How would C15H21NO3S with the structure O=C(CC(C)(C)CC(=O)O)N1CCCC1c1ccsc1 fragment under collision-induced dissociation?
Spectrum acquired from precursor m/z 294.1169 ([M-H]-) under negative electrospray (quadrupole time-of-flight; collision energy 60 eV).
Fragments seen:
{81.0327, 0.02} [C5H5O-] | {82.9964, 1.00} [C4H3S-] | {97.0121, 0.02} [C5H5S-] | {97.0651, 0.12} [C6H9O-] | {121.0118, 0.03} [C7H5S-] | {122.0192, 0.09} [C7H6S-] | {123.0275, 0.16} [C7H7S-] | {124.0231, 0.63} [C6H6NS-] | {138.0357, 0.02} | {150.0366, 0.03} | {151.0425, 0.03} | {152.0545, 0.26} [C8H10NS-] | {158.0617, 0.07}
CCS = 169.8
